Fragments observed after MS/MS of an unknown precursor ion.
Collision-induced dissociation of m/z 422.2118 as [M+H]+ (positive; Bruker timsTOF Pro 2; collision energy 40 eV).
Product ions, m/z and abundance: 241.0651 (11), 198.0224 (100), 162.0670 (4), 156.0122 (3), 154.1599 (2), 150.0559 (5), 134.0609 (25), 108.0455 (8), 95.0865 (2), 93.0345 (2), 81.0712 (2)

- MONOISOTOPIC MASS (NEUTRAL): 421.2035
- Formula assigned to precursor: C21H32N3O4S+
- What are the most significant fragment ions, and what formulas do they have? 198.0224 C8H8NO3S+, 156.0122 C6H6NO2S+, 134.0609 C8H8NO+
- Which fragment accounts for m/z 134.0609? C8H8NO+
- To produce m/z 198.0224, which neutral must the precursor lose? C13H24N2O
- So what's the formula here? C21H31N3O4S
- RDBE: 8
- What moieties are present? amide; sulfonamide; benzene ring; piperidine
- Identify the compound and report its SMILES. CC(=O)Nc1ccc(S(=O)(=O)N(C)CC(=O)N2CCC(C)C3CCCCC32)cc1
